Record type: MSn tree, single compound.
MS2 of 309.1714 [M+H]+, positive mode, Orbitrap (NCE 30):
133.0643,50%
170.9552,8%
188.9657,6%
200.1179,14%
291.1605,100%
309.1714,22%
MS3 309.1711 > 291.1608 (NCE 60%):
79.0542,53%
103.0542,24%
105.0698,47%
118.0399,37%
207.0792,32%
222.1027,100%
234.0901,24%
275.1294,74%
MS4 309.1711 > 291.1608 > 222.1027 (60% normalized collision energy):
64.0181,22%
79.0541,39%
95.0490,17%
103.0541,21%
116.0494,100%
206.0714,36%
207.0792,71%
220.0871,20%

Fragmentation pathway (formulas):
C18H21N4O+ -(H2O)-> C18H19N4+
Q: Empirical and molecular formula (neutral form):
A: C18H20N4O
Q: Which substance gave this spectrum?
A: 3,4-DIMETHYL-N-[2-(PROPAN-2-YL)-[1,2,4]TRIAZOLO[1,5-A]PYRIDIN-8-YL]BENZAMIDE
Q: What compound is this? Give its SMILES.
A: n1c(C(C)C)nc2c(NC(=O)c3ccc(C)c(C)c3)cccn12
